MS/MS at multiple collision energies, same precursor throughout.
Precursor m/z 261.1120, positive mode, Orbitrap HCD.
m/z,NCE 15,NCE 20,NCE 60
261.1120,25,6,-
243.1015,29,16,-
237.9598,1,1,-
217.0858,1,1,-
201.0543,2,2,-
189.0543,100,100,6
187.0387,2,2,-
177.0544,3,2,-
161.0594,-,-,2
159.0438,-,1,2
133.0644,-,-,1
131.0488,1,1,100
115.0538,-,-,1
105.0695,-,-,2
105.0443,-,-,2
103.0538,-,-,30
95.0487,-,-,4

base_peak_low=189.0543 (C11H9O3+); base_peak_high=131.0488 (C9H7O+)
ADDUCT	[M+H]+
FORMULA	C15H16O4
CLASS	Coumarins and derivatives
NP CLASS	Shikimates and Phenylpropanoids > Coumarins > Simple coumarins
SMILES	COc1ccc2ccc(=O)oc2c1CC1OC1(C)C
NAME	Meranzin
REPORTED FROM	Murraya gleniei, Murraya paniculata, Murraya exotica and 2 more
